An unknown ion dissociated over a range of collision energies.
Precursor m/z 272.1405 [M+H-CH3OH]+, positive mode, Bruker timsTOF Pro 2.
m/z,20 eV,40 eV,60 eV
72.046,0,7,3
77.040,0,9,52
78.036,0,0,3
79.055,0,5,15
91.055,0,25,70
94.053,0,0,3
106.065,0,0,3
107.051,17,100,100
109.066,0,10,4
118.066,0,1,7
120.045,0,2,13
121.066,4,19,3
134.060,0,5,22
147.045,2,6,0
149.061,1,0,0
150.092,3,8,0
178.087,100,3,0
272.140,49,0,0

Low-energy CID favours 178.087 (C10H12NO2+), whereas high-energy CID favours 107.051 (C7H7O+).
Dominant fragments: 178.087 C10H12NO2+; 134.060 C8H8NO+; 121.066 C8H9O+; 120.045 C7H6NO+; 107.051 C7H7O+; 91.055 C7H7+; 79.055 C6H7+; 77.040 C6H5+
Give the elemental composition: C16H21N3O3
Annotation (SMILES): O=C(NC1CCNC12CCC2)c1coc2c1C(=O)NCCC2
